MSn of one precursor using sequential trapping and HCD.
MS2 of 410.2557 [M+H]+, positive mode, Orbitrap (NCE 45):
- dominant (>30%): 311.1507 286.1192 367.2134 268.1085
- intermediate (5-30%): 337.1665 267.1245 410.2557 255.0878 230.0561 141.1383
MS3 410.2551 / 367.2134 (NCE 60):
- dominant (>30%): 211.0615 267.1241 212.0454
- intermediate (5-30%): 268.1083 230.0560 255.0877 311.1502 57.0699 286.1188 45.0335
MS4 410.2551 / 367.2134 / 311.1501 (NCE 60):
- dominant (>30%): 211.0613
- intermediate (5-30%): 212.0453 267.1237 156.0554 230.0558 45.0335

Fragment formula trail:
C23H32N5O2+, minus C2H5N gives C21H27N4O2+, minus C4H8 gives C17H19N4O2+
Q: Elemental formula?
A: C23H31N5O2
Q: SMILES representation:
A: CC(C)CN1CCN(C(=O)c2cc3c(=O)n(CC(C)C)c4ccccc4n3n2)CC1
Q: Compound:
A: 5-(2-METHYLPROPYL)-2-[4-(2-METHYLPROPYL)PIPERAZINE-1-CARBONYL]-4H,5H-PYRAZOLO[1,5-A]QUINOXALIN-4-ONE
